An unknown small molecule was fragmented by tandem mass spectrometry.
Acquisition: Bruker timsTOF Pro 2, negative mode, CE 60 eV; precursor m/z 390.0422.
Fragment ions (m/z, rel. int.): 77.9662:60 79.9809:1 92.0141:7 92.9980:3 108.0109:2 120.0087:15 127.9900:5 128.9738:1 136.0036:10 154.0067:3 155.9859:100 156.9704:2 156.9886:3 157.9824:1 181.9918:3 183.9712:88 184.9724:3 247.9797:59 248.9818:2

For [M-H]- the neutral molecule weighs 390.0422 + 1.0073 = 391.0495.
How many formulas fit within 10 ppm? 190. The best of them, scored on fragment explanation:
C13H12ClF2N5O5 -0.1 ppm, 100%
C12H12F2N5O6P +0.4 ppm, 100%
C15H18ClNO7S +0.6 ppm, 100%
C10H15F2N3O9S -0.6 ppm, 100%
Fragment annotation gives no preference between C15H18ClNO7S and C13H12ClF2N5O5; C15H18ClNO7S is the formula (+0.6 ppm, RDBE 7).
Fragments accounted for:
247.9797 C8H7ClNO4S-, loss of C7H10O3
183.9712 C6H2NO4S-, loss of C9H15ClO3
181.9918 C7H4NO3S-, loss of C8H13ClO4
92.0141 C5H2NO-, loss of C10H15ClO6S
77.9662 NO2S-, loss of C15H17ClO5
ID: O=C(O)C1(CNS(=O)(=O)c2cc3c(cc2Cl)OCCO3)CCOCC1  FORMULA: C15H18ClNO7S
